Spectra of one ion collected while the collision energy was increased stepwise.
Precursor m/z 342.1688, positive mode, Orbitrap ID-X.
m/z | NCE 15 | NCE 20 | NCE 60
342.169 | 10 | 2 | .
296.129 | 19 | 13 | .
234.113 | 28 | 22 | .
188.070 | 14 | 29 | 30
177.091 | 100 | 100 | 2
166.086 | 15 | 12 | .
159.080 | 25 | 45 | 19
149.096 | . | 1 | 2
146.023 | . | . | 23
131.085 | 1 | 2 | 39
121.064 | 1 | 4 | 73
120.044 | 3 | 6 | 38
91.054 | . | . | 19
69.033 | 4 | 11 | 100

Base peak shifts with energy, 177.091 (C11H13O2+) first, then 69.033 (C4H5O+) at the top of the ramp.
Anyone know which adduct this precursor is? [M+H]+. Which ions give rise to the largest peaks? 296.129 C18H18NO3+; 234.113 C13H16NO3+; 188.070 C11H10NO2+; 177.091 C11H13O2+; 166.086 C9H12NO2+; 159.080 C11H11O+; 146.023 C8H4NO2+; 131.085 C10H11+. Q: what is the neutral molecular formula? C20H23NO4. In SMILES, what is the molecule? CCOC(=O)c1ccccc1NC(=O)CCCOc1ccccc1C. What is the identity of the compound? ethyl 2-{[4-(2-methylphenoxy)butanoyl]amino}benzoate.
